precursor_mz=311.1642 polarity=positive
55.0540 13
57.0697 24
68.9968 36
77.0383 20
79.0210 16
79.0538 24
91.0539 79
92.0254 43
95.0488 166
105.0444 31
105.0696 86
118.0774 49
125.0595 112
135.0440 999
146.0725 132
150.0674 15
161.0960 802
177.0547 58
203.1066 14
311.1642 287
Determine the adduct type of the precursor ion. [M+H]+
What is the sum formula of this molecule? C20H22O3
Precursor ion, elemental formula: C20H23O3+
Which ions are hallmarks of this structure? 135.0440 = methylenedioxybenzyl or methoxybenzoyl, 57.0697 = butyl cation
What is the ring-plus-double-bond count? 10
How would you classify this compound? Linear 1,3-diarylpropanoids / Chalcones and dihydrochalcones
Predicted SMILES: COc1ccc(C(=O)CC(=O)c2ccc(C(C)(C)C)cc2)cc1
What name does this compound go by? Avobenzone
MS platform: Orbitrap ID-X
Which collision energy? NCE 20/30/60 merged
